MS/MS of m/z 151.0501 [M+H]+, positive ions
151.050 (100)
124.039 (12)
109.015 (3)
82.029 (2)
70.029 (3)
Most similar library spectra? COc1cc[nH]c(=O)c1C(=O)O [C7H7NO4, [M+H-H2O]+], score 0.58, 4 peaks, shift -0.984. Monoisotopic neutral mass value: 150.0429. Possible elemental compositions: C7H6N2O2 (-0.7 ppm). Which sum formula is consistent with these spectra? C7H6N2O2. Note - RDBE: 6. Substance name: 3-Pyridinecarbonitrile, 1,2-dihydro-4-methoxy-2-oxo-. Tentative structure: COc1cc[nH]c(=O)c1C#N. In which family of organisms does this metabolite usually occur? Euphorbiaceae. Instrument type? Orbitrap ID-X. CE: NCE 20.
